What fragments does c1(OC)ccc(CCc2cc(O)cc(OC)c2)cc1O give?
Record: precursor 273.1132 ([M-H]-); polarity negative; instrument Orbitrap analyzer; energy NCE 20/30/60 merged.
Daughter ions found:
high, >30%: [121.0291 258.0887 273.1123]
mid, 5-30%: [93.0341 136.0525]
